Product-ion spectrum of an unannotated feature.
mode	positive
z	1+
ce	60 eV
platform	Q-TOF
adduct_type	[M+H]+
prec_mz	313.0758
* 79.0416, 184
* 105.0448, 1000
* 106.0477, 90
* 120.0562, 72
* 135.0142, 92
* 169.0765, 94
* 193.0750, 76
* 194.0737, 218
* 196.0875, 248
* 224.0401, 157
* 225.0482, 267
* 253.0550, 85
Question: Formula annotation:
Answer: C15H12N4O2S
Question: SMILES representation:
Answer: O=C(O)CSc1nnc(-c2ccncc2)n1-c1ccccc1
